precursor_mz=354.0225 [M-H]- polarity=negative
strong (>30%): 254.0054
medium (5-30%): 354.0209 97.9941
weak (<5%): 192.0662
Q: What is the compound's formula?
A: C13H13N3O5S2
Q: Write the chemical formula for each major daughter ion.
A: 254.0054 C9H8N3O2S2-; 192.0662 C10H10NO3-; 97.9941 C3H2N2S-
Q: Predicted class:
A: Benzenesulfonamides
Q: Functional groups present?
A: carboxylic acid, amide, sulfonamide, benzene ring, thiazole
Q: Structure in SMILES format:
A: O=C(O)CCC(=O)Nc1ccc(S(=O)(=O)Nc2nccs2)cc1
Q: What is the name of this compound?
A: succinylsulfathiazole
Q: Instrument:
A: Orbitrap ID-X
Q: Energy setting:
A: NCE 15%
